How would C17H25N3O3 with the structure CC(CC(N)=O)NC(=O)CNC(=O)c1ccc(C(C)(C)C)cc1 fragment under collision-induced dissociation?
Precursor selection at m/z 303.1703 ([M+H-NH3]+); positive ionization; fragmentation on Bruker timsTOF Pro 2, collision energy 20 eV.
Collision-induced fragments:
M/Z	Int.	Annotation
69.034	5	C4H5O+
161.097	100	C11H13O+
190.123	6	C12H16NO+
217.135	10	C13H17N2O+
218.118	90	C13H16NO2+
235.144	5	C13H19N2O2+
303.171	9	C17H23N2O3+
